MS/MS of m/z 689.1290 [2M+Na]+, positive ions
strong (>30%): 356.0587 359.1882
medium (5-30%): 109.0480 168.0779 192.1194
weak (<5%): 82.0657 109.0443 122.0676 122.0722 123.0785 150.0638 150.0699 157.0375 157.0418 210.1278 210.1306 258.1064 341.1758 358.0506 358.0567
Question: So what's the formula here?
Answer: C14H12FN5O2S
Question: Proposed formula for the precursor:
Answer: C28H24F2N10NaO4S2+
Question: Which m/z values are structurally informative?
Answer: 109.0443 = fluorobenzyl
Question: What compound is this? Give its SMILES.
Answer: O=S(=O)(Nc1nc2ncccn2n1)c1ccc(C2CC2)cc1F
Question: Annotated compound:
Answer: 4-cyclopropyl-2-fluoro-N-{[1,2,4]triazolo[1,5-a]pyrimidin-2-yl}benzene-1-sulfonamide
Question: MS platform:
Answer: Bruker timsTOF Pro 2
Question: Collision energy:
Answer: 60 eV
Question: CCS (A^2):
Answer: 255.4
